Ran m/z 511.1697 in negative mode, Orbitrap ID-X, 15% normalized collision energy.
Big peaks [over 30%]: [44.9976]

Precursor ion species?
[M+HCOO]-
How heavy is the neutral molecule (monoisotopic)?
466.1708
Formula:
C21H30N4O4S2
Structural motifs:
amide; sulfonamide; piperidine; thiophene
Title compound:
1-{[4-(5-ETHYL-1,2,4-OXADIAZOL-3-YL)THIOPHEN-2-YL]SULFONYL}-N-(4-METHYLCYCLOHEXYL)PIPERIDINE-3-CARBOXAMIDE
SMILES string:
CCc1nc(-c2csc(S(=O)(=O)N3CCCC(C(=O)NC4CCC(C)CC4)C3)c2)no1
